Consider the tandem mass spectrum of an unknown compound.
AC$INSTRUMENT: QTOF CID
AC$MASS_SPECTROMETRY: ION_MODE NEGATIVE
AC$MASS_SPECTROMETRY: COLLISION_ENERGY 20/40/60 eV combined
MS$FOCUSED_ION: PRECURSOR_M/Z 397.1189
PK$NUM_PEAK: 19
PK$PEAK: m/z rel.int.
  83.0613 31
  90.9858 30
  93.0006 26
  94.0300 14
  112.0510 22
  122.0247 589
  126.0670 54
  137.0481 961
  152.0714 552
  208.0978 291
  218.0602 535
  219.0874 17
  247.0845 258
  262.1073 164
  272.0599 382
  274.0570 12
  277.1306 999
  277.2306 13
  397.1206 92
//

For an [M-H]- ion, the uncharged species has mass 397.1189 + 1.0073 = 398.1262 Da.
Taking C16H22N4O6S from the 170 candidates at 10 ppm (+0.4 ppm error, RDBE 8).
Given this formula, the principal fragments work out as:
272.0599 C11H14NO5S-, loss of C5H7N3O
218.0602 C7H12N3O3S-, loss of C9H9NO3
208.0978 C11H14NO3-, loss of C5H7N3O3S
152.0714 C8H10NO2-, loss of C8H11N3O4S
126.0670 C5H8N3O-, loss of C11H13NO5S
The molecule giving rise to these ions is CCCn1c(O)nnc1S(=O)(=O)C(C)C(=O)Nc1ccc(OC)c(OC)c1 (C16H22N4O6S).
